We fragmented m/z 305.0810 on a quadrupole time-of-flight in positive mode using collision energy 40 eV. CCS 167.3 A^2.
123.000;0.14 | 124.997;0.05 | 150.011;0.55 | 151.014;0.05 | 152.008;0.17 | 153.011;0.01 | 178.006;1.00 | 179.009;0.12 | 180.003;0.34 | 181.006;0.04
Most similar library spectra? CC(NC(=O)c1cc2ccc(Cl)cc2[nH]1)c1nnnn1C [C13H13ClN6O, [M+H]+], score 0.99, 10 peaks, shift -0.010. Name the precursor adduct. [M+H]+. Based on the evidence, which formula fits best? C14H13ClN4O2. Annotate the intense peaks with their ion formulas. 178.006 C9H5ClNO+; 150.011 C8H5ClN+. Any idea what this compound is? 3-chloro-N-[1-(3-methyl-1,2,4-oxadiazol-5-yl)ethyl]-1H-indole-2-carboxamide. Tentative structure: Cc1noc(C(C)NC(=O)c2[nH]c3ccccc3c2Cl)n1.
